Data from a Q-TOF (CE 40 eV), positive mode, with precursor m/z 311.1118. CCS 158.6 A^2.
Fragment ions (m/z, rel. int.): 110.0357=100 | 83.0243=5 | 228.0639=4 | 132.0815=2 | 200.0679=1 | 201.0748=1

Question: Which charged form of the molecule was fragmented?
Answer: [M+H]+
Question: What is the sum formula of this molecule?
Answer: C14H13F3N4O
Question: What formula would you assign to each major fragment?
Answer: 228.0639 C11H9F3NO+; 110.0357 C4H4N3O+
Question: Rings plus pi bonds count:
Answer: 9
Question: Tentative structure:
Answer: Cn1cnc(C(=O)N2CCC(C(F)(F)F)c3ccccc32)n1
